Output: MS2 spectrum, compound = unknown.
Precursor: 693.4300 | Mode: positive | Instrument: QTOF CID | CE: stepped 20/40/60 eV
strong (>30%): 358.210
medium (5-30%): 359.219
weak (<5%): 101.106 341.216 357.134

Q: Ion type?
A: [2M+Na]+
Q: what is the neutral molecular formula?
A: C18H29N3O3
Q: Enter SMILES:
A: CN(C)CC(CO)NC(=O)CNC(=O)c1ccc(C(C)(C)C)cc1
